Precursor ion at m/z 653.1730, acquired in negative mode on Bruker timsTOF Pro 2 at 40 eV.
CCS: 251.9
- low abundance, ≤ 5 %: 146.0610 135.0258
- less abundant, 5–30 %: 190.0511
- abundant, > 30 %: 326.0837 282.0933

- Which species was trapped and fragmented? [2M-H]-
- Based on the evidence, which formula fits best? C18H14FNO4
- Annotate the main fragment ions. 326.0837 C18H13FNO4-; 282.0933 C17H13FNO2-; 190.0511 C10H8NO3-; 146.0610 C9H8NO-
- Tentative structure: Cc1cc(C)c(C(=O)O)cc1NC(=O)c1cc2cccc(F)c2o1
